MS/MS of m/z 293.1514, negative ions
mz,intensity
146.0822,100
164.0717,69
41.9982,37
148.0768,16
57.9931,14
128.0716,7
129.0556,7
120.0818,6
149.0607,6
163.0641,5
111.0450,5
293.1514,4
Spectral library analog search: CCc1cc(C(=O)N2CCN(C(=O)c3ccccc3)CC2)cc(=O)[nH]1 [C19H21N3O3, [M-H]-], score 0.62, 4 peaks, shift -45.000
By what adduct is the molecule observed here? [M-H]-
Possible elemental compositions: C8H22N8O2S (+0.1 ppm), C15H28ClFS (+0.8 ppm), C8H19F5N6 (-1.6 ppm), C15H22N2O4 (+2.4 ppm); 11 CHNOPSFCl formulas within 5 ppm
What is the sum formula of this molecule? C15H22N2O4
Assign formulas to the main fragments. 164.0717 C9H10NO2-; 148.0768 C9H10NO-; 146.0822 C6H12NO3-; 57.9931 CNO2-; 41.9982 CNO-
Q: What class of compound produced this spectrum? Benzenoids > Benzene and substituted derivatives > Benzoic acids and derivatives
Can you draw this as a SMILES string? Cc1cc(C)cc(C(=O)NOCCCCCC(=O)NO)c1
MS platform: Orbitrap ID-X
CE: 30% (normalized)
